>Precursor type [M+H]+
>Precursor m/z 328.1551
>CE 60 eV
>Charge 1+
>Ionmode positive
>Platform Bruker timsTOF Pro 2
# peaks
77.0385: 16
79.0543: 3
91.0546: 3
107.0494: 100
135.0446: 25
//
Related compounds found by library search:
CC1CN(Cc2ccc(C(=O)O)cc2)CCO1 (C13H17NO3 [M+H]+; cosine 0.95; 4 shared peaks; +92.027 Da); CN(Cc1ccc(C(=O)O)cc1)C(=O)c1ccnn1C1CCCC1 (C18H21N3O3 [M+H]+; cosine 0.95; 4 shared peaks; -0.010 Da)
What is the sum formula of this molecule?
C19H21NO4
Annotate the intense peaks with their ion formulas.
135.0446 C8H7O2+, 107.0494 C7H7O+, 77.0385 C6H5+
Putative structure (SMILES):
CCN(Cc1ccc(C(=O)O)cc1)CC1COc2ccccc2O1
Identified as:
4-({[(2,3-dihydro-1,4-benzodioxin-2-yl)methyl](ethyl)amino}methyl)benzoic acid
